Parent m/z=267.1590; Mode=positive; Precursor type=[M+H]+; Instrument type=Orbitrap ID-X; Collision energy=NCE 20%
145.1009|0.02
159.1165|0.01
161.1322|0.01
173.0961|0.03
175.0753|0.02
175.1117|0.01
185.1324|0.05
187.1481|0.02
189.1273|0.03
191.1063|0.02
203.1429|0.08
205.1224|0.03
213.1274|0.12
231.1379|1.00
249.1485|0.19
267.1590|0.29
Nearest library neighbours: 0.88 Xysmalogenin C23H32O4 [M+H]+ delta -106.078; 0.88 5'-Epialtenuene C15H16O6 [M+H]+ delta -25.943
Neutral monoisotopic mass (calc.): 266.1518
What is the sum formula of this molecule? C15H22O4
Determine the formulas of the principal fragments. 249.1485 C15H21O3+; 231.1379 C15H19O2+; 213.1274 C15H17O+; 203.1429 C14H19O+; 189.1273 C13H17O+; 185.1324 C14H17+
Compute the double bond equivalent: 5
Which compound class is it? Terpene lactones
Structure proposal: CC1=C2CC3C(CCC3(C)O)C(C)(O)CC2OC1=O
Molecule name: Zedoalactone c
Characteristic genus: Curcuma
